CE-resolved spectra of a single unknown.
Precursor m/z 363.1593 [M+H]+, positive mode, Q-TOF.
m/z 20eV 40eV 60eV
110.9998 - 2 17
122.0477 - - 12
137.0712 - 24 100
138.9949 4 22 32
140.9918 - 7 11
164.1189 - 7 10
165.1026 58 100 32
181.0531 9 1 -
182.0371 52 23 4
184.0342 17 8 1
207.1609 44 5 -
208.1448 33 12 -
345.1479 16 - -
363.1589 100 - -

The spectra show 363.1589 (C18H24ClN4O2+) as the strongest signal at low energy, with 137.0712 (C7H9N2O+) taking its place at high energy.
Note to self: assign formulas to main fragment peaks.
345.1479 C18H22ClN4O+, 208.1448 C11H18N3O+, 207.1609 C11H19N4+, 182.0371 C9H9ClNO+, 165.1026 C9H13N2O+, 138.9949 C7H4ClO+, 137.0712 C7H9N2O+, 110.9998 C6H4Cl+
Molecular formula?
C18H23ClN4O2
Which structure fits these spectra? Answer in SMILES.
CCn1nc(C(C)C)cc1C(=O)NCCNC(=O)c1ccccc1Cl
